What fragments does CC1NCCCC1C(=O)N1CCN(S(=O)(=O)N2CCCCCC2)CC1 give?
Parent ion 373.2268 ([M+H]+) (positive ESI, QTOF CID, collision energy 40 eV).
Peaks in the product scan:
Mass;Rel. Int.;Annotation
98.097;28.3;C6H12N+
100.113;6.9;C6H14N+
126.092;46.9;C7H12NO+
149.039;7.4;
248.144;15.1;C10H22N3O2S+
274.159;2.0;C12H24N3O2S+
330.186;100.0;C15H28N3O3S+
373.228;13.5;C17H33N4O3S+
